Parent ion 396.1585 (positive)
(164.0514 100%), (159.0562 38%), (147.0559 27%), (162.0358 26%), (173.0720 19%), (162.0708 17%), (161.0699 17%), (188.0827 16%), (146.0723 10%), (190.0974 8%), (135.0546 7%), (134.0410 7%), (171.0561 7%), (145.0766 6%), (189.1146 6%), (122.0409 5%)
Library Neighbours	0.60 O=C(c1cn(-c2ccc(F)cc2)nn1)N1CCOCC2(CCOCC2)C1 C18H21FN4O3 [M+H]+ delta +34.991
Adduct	[M+H]+
Formula	C19H18FN7O2
Precursor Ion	C19H19FN7O2+
Fragments	190.0974 C10H12N3O+, 161.0699 C9H9N2O+, 135.0546 C7H7N2O+
Groups	amide; benzene ring; pyridine; piperazine; aryl fluoride
Smiles	NC(=O)c1cccnc1N1CCN(C(=O)c2cn(-c3ccc(F)cc3)nn2)CC1
Instrument	Bruker timsTOF Pro 2
Collision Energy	40 eV
Ccs	199.8
